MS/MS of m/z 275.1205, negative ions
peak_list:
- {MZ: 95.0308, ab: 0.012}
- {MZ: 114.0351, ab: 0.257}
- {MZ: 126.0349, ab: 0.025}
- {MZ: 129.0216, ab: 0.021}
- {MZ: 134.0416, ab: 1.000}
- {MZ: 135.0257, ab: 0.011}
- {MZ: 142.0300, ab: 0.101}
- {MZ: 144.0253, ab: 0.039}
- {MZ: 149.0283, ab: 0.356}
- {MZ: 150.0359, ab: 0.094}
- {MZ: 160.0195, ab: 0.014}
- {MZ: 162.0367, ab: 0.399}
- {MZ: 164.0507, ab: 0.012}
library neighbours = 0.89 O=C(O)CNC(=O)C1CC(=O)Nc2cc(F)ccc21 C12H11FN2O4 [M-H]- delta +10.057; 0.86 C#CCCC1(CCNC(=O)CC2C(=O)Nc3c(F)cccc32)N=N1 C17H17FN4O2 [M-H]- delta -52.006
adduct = [M-H]-
formula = C15H17FN2O2
precursor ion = C15H16FN2O2-
fragments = 162.0367 C9H5FNO-, 150.0359 C8H5FNO-, 149.0283 C8H4FNO-, 144.0253 C9H3FN-, 142.0300 C9H4NO-, 134.0416 C8H5FN-, 114.0351 C8H4N-
smiles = CC1(C)CC1NC(=O)CN1C(=O)Cc2cc(F)ccc21
name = N-[(1S)-2,2-dimethylcyclopropyl]-2-(5-fluoro-2-oxo-2,3-dihydro-1H-indol-1-yl)acetamide
instrument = Bruker timsTOF Pro 2
collision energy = 60 eV
ccs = 163.6
